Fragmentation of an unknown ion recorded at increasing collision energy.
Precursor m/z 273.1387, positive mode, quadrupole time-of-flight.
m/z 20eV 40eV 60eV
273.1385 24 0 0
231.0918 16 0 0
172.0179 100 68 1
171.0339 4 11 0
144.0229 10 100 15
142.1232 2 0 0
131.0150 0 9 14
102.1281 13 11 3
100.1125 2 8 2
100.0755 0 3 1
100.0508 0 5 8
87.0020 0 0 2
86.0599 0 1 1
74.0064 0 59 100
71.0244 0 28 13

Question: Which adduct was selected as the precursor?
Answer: [M+H]+
Question: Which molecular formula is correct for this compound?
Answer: C11H20N4O2S
Question: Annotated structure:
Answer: CC(C)N(C(=O)CSc1n[nH]c(=O)n1C)C(C)C
